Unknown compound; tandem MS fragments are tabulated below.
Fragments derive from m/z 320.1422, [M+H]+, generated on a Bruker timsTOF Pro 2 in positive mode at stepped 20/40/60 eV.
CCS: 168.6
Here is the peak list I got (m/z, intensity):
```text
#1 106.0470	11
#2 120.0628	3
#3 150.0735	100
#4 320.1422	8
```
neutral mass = 319.1344
precursor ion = C13H20F2N3O4+
fragments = 150.0735 C6H10F2NO+, 120.0628 C5H8F2N+, 106.0470 C4H6F2N+
formula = C13H19F2N3O4
rdbe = 5
groups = methoxy, tertiary amine
smiles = COC1(c2nnc(CN3CCOCC(F)(F)C3)o2)CCOC1
name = 6,6-difluoro-4-{[5-(3-methoxyoxolan-3-yl)-1,3,4-oxadiazol-2-yl]methyl}-1,4-oxazepane
